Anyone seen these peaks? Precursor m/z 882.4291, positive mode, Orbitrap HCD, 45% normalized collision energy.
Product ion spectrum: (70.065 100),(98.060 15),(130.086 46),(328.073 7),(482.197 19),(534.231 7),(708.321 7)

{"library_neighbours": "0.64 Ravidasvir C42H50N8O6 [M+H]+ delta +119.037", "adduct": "[M+H]+", "formula": "C49H55N9O7", "diagnostic_ions": "70.065 = pyrrolinium (proline/pyrrolidine immonium)", "class": "Amino acids, peptides, and analogues", "smiles": "N(C(=O)OC)C(C(=O)N1CCCC1c1ncc(-c2ccc3c(c2)cc2n3C(c3ccccc3)Oc3cc(-c4cnc(C5CCCN5C(=O)C(NC(=O)OC)C(C)C)[nH]4)ccc3-2)[nH]1)C(C)C", "name": "Elbasvir"}
